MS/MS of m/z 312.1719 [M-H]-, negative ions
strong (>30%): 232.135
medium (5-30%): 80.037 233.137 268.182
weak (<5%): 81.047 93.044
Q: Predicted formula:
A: C18H23N3O2
Q: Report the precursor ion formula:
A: C18H22N3O2-
Q: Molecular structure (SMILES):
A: C1CC(C(CC(=O)O)c2ccccc2)CCN1Cc1cc[nH]n1
Q: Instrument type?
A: Bruker timsTOF Pro 2
Q: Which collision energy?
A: 40 eV
Q: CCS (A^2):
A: 196.2
